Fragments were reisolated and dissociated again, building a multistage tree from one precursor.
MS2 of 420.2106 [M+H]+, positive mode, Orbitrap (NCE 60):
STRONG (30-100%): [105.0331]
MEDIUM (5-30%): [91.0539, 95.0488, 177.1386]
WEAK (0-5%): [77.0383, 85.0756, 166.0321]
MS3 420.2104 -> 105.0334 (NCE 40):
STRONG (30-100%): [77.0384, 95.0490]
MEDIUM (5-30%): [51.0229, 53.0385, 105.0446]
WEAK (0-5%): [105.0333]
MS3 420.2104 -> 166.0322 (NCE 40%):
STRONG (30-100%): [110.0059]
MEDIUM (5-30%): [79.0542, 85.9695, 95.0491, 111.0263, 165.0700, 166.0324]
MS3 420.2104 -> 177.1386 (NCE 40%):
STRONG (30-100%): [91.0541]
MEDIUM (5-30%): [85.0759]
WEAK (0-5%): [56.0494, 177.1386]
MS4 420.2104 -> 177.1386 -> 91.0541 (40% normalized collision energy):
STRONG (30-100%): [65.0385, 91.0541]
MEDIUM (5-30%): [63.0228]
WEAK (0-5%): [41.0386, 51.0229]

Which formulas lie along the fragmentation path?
C25H30N3OS+ -(C18H25N3S)-> C7H5O+
C25H30N3OS+ -(C17H22N2)-> C8H8NOS+
C25H30N3OS+ -(C14H13NOS)-> C11H17N2+ -(C4H10N2)-> C7H7+
{"formula": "C25H29N3OS", "smiles": "CCc1cc(CN2CCN(Cc3ccccc3)CC2)c(NC(=O)c2ccccc2)s1"}
